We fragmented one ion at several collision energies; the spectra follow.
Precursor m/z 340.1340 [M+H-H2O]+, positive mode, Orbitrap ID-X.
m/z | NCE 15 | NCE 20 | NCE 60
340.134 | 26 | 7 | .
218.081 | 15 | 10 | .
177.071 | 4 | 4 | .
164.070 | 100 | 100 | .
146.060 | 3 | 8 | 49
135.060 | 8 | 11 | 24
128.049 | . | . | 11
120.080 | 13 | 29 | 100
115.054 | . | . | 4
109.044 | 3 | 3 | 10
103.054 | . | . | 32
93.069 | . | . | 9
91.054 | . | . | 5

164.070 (C9H10NO2+) dominates at low energy and 120.080 (C8H10N+) at high energy.
Can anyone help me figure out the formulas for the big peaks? 218.081 C12H12NO3+, 164.070 C9H10NO2+, 146.060 C9H8NO+, 135.060 C9H8F+, 128.049 C9H6N+, 120.080 C8H10N+, 109.044 C7H6F+, 103.054 C8H7+
Neutral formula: C20H20FNO4
Structure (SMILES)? O=C(CCCC(O)c1ccc(F)cc1)N1C(=O)OCC1c1ccccc1
